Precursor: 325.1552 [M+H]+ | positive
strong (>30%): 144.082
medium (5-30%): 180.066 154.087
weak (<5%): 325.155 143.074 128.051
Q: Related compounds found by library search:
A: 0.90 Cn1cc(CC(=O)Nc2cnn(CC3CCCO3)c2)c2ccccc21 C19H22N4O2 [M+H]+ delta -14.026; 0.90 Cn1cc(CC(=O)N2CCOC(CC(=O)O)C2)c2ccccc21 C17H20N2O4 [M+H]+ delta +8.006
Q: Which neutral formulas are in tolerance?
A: C12H20N8OS (-0.5 ppm), C19H20N2O3 (+1.6 ppm), C9H18F2N8O3 (+2.9 ppm), C16H24N2O3S (-8.8 ppm); 42 CHNOPSFCl formulas within 10 ppm
Q: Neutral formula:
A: C19H20N2O3
Q: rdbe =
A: 11
Q: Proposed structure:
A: COc1cc(NC(=O)Cc2cn(C)c3ccccc23)cc(OC)c1
Q: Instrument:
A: Bruker timsTOF Pro 2
Q: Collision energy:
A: 20/40/60 eV combined
Q: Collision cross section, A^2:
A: 179.6
